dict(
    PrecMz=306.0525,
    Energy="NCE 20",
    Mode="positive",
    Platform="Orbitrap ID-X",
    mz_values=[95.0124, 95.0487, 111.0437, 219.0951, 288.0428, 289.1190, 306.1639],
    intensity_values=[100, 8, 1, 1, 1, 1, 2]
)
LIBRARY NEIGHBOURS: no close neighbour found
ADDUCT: [M+H]+
CANDIDATE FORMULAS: C15H12ClNO4 (-0.9 ppm), C9H15F3NO3PS (-3.3 ppm), C10H15ClF3NO2S (-3.9 ppm), C6H11ClF3N7S (+4.9 ppm); 31 CHNOPSFCl formulas within 5 ppm
FORMULA: C15H12ClNO4
FRAGMENTS: 95.0487 C6H7O+; 95.0124 C5H3O2+
GROUPS: lactam, ketone, alcohol, benzene ring, furan, aryl chloride
SMILES: O=C(CC1(O)C(=O)Nc2c(C)ccc(Cl)c21)c1ccco1
NAME: 4-chloro-3-[2-(furan-2-yl)-2-oxoethyl]-3-hydroxy-7-methyl-1,3-dihydro-2H-indol-2-one
